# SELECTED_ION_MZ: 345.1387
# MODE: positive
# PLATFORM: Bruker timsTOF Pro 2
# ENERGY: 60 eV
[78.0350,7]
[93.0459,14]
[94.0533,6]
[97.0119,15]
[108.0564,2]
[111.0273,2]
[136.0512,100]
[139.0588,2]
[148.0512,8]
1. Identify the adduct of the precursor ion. [M+H]+
2. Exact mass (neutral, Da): 344.1307
3. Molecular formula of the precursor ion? C17H21N4O2S+
4. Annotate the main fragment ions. 148.0512 C7H6N3O+; 136.0512 C6H6N3O+; 78.0350 C5H4N+
5. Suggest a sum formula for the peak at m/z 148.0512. C7H6N3O+
6. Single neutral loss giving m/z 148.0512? C10H15NOS
7. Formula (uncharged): C17H20N4O2S
8. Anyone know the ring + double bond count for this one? 10
9. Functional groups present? amide, pyridine, thiophene
10. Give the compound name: N-[2-methyl-2-(thiophen-2-yl)propyl]-3-{3-oxo-2H,3H-[1,2,4]triazolo[4,3-a]pyridin-2-yl}propanamide
11. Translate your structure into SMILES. CC(C)(CNC(=O)CCn1nc2ccccn2c1=O)c1cccs1
